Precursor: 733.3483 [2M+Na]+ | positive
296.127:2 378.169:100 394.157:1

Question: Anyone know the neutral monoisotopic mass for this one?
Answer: 355.1784
Question: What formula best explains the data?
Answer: C21H25NO4
Question: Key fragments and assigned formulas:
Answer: 378.169 C21H25NNaO4+
Question: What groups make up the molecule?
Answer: carboxylic acid, amide, benzene ring, furan
Question: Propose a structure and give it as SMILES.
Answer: Cc1ccc(C2CCCCCN2C(=O)CCc2ccc(C(=O)O)cc2)o1
Question: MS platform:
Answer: Bruker timsTOF Pro 2
Question: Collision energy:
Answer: 40 eV
Question: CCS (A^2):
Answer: 250.3
